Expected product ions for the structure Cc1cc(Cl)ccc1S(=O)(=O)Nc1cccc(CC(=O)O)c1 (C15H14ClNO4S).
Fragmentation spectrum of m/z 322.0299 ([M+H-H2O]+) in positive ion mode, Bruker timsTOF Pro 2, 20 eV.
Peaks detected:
[294.0355]=100 [C14H13ClNO2S+]
[195.1043]=31
[229.0651]=30
[230.0729]=16
[276.0250]=15 [C14H11ClNOS+]
[194.0969]=14
